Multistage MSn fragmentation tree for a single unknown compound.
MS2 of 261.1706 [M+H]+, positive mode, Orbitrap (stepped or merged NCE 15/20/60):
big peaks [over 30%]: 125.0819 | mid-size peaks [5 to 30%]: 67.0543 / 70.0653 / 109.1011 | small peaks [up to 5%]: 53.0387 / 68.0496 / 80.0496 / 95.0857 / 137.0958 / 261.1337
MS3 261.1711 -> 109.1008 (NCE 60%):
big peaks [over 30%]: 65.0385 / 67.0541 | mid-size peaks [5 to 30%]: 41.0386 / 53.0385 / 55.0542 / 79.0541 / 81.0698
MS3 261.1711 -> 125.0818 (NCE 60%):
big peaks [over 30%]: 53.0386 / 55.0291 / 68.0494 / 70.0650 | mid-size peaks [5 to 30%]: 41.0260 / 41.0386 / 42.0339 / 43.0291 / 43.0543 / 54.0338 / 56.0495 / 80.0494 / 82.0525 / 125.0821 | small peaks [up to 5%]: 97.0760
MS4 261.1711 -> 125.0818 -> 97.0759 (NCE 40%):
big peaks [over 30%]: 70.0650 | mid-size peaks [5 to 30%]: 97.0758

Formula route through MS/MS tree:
C14H21N4O+ -(C6H8N4O)-> C8H13+
C14H21N4O+ -(C9H12O)-> C5H9N4+ -(N2)-> C5H9N2+
Write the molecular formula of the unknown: C14H20N4O
Give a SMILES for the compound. C12CCC(C1)C(CC(=O)N1CCCc3n[nH]nc31)C2
